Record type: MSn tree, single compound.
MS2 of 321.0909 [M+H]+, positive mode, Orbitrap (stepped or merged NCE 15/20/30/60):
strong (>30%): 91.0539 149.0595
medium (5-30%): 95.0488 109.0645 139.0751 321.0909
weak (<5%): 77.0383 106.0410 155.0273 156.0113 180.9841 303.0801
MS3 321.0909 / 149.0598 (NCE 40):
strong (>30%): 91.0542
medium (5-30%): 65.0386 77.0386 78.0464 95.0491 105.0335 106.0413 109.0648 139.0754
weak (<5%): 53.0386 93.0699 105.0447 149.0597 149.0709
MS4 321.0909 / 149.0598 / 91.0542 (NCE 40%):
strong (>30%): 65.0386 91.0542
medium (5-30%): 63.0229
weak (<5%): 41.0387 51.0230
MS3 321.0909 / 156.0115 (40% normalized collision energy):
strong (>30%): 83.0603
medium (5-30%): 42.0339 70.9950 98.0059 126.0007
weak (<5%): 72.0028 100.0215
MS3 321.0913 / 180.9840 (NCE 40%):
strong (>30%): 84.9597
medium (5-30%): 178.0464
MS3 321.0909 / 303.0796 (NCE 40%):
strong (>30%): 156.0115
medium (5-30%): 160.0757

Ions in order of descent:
C15H17N2O4S+, minus C6H8N2O2S gives C9H9O2+, minus C2H2O2 gives C7H7+
C15H17N2O4S+, minus C9H11NO2 gives C6H6NO2S+
C15H17N2O4S+, minus C8H14NO gives C7H3NO3S+
C15H17N2O4S+, minus H2O gives C15H15N2O3S+
Formula	C15H16N2O4S
Smiles	COc1cc(C(=O)NCc2nc(C)c(C(=O)O)s2)ccc1C
